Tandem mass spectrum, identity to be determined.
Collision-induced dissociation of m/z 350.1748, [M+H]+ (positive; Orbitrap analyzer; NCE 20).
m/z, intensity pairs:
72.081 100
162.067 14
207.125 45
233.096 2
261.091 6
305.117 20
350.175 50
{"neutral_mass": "349.1678", "fragments": "305.117 C20H17O3+; 261.091 C18H13O2+; 207.125 C12H17NO2+; 162.067 C10H10O2+; 72.081 C4H10N+", "neutral_losses": "C2H7N (dimethylamine or ethylamine) to 305.117", "formula": "C22H23NO3", "groups": "ester; tertiary amine; benzene ring", "smiles": "CN(C)CCOC(=O)c1ccc(COc2cccc3ccccc23)cc1", "name": "2-(dimethylamino)ethyl 4-[(1-naphthyloxy)methyl]benzoate"}
